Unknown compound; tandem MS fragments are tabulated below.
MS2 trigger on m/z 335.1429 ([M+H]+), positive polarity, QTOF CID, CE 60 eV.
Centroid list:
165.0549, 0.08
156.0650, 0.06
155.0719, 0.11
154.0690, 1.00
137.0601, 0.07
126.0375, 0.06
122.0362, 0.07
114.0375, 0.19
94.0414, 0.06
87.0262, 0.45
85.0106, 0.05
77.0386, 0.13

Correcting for [M+H]+, the parent compound comes out at 335.1429 - 1.0073 = 334.1356 Da.
Elemental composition C17H22N2O3S (+1.5 ppm, RDBE 8), picked from 61 formulas within 10 ppm.
Fragment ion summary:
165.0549 C9H9O3+, loss of C8H14N2S
154.0690 C8H12NS+, loss of C9H11NO3
137.0601 C8H9O2+, loss of C9H14N2OS
122.0362 C7H6O2+, loss of C10H17N2OS
114.0375 C5H8NS+, loss of C12H15NO3
94.0414 C6H6O+, loss of C11H17N2O2S
77.0386 C6H5+, loss of C11H18N2O3S; phenyl
Each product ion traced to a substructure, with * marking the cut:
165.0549 *C(=O)c1ccc(OC)c(OC)c1
154.0690 *C(C)(C)c1nc(C)c(C)s1
137.0601 *c1ccc(OC)c(OC)c1
114.0375 *c1nc(C)c(C)s1
The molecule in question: N-[2-(4,5-dimethyl-1,3-thiazol-2-yl)propan-2-yl]-3,4-dimethoxybenzamide (C17H22N2O3S), SMILES COc1ccc(C(=O)NC(C)(C)c2nc(C)c(C)s2)cc1OC.
